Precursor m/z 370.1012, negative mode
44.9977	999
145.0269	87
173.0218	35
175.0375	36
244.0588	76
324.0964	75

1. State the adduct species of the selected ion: [M+HCOO]-
2. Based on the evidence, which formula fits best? C15H14F3N3O2
3. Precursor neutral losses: CH2O2 (formic acid from the adduct) to 324.0964
4. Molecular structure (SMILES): O=C(C(O)c1cccc(C(F)(F)F)c1)N1CCn2ccnc2C1
5. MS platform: Orbitrap ID-X, MSn scans merged into one pseudo-MS2
6. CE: NCE 15/20/40/60 merged
